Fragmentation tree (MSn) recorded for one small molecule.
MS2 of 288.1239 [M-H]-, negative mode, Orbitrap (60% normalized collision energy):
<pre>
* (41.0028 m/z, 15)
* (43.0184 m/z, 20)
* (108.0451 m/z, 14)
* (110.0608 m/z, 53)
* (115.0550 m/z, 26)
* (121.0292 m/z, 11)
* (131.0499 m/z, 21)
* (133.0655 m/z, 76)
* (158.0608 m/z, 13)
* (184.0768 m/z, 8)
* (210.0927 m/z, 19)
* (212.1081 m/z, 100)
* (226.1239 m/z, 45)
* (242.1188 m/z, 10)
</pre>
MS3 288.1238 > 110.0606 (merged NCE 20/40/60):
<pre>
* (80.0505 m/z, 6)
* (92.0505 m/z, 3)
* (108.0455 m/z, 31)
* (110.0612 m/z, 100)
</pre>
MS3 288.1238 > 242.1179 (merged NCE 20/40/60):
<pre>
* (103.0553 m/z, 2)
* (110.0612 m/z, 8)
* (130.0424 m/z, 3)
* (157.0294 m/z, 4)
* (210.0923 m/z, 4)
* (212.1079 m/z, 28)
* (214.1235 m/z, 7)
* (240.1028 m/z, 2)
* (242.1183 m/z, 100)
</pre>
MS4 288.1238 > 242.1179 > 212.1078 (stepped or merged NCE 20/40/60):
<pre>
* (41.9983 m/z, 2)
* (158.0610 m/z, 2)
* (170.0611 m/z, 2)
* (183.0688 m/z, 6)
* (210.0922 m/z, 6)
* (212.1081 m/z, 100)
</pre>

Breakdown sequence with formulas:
C16H18NO4- -(C10H10O3)-> C6H8NO-
C16H18NO4- -(CH2O2)-> C15H16NO2- -(CH2O)-> C14H14NO-
Q: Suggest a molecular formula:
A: C16H19NO4
Q: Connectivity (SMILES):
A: O=C(O)C1CCCCN1C(=O)c1cccc2c1COCC2
